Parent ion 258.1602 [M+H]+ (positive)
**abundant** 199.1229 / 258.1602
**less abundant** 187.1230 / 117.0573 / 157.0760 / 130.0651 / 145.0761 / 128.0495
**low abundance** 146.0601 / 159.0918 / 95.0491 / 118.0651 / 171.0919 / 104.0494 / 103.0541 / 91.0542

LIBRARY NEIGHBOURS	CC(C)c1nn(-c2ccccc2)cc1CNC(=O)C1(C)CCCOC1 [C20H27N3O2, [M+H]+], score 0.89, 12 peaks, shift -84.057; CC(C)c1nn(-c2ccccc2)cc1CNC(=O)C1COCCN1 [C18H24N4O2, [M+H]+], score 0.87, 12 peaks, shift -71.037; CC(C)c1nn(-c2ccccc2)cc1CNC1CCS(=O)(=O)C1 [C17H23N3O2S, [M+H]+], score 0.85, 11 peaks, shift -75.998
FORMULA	C15H19N3O
FRAGMENTS	199.1229 C13H15N2+; 187.1230 C12H15N2+; 157.0760 C10H9N2+; 145.0761 C9H9N2+; 128.0495 C9H6N+
SMILES	c1c(CNC(C)=O)c(C(C)C)nn1-c1ccccc1
INSTRUMENT	Orbitrap ID-X
COLLISION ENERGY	merged NCE 20/30/60
